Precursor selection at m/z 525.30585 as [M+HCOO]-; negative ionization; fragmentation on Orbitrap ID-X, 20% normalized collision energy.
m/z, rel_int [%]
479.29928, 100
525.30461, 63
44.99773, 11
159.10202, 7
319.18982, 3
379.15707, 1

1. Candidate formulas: C25H50Cl2N2S (+1.0 ppm), C27H44O7 (-2.2 ppm), C23H49ClN4S2 (-2.2 ppm), C25H43F3O5 (+2.9 ppm), C20H41F5N4O3 (-4.7 ppm); 40 CHNOPSFCl formulas within 5 ppm
2. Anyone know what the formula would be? C27H44O7
3. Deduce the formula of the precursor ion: C28H45O9-
4. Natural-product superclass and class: Terpenoids / Steroids / Ecdysteroids
5. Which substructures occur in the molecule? ketone, alcohol, steroid-type tetracycle
6. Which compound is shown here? 20-HYDROXYECDYSONE
7. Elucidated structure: C12CC(O)C(O)CC1(C)C1CCC3(C)C(C(C)(O)C(O)CCC(C)(C)O)CCC3(O)C1=CC2=O
8. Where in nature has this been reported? Rhaponticum carthamoides, Ajuga reptans and 97 more
